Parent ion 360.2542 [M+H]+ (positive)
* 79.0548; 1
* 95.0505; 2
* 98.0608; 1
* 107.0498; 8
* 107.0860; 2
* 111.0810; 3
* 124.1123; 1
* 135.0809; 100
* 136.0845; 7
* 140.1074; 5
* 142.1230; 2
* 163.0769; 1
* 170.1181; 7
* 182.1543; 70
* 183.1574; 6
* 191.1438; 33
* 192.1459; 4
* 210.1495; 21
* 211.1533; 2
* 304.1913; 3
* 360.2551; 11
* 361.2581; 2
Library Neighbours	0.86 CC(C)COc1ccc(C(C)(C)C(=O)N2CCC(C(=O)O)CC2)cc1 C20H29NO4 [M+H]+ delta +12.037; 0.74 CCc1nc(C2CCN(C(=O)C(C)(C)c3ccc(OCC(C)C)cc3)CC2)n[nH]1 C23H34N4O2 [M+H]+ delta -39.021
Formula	C22H33NO3
Fragments	191.1438 C13H19O+, 182.1543 C11H20NO+, 135.0809 C9H11O+
Smiles	CC(C)COc1ccc(C(C)(C)C(=O)N2CCC3(CCCOC3)C2)cc1
Instrument	Bruker timsTOF Pro 2
Collision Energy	40 eV
Ccs	194.2
